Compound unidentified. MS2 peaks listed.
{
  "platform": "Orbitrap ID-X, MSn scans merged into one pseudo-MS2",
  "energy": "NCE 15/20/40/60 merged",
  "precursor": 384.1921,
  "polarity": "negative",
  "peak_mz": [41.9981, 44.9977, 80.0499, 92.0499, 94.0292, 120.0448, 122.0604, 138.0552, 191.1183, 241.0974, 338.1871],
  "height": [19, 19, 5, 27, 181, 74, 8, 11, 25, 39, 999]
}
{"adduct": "[M+HCOO]-", "neutral_mass": "339.1947", "formula": "C20H25N3O2", "groups": "amide; tertiary amine; benzene ring; pyridine; pyrrolidine", "smiles": "CCc1ccc(NC(=O)c2ccc(=O)n(CCN3CCCC3)c2)cc1", "name": "N-(4-ETHYLPHENYL)-6-OXO-1-[2-(PYRROLIDIN-1-YL)ETHYL]-1,6-DIHYDROPYRIDINE-3-CARBOXAMIDE"}
